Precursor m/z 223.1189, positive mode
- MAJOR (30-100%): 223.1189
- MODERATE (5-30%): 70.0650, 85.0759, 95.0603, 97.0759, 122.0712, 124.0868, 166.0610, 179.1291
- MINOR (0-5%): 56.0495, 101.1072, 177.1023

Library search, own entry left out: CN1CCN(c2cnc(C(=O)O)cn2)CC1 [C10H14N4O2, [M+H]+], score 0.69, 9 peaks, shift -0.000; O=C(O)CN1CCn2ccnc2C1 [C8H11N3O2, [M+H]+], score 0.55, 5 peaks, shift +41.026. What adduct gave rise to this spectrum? [M+H]+. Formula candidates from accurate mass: C10H14N4O2 (-0.2 ppm), C10H22OS2 (+1.9 ppm), C5H15ClN8 (+3.6 ppm). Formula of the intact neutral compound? C10H14N4O2. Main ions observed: 179.1291 C9H15N4+, 166.0610 C7H8N3O2+, 124.0868 C6H10N3+, 122.0712 C6H8N3+, 97.0759 C5H9N2+, 85.0759 C4H9N2+, 70.0650 C4H8N+, 56.0495 C3H6N+. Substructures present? carboxylic acid; tertiary amine; piperazine. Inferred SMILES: CN1CCN(c2ccc(C(=O)O)nn2)CC1. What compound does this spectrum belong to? 6-(4-methylpiperazin-1-yl)pyridazine-3-carboxylic acid. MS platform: Orbitrap ID-X. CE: NCE 20%.
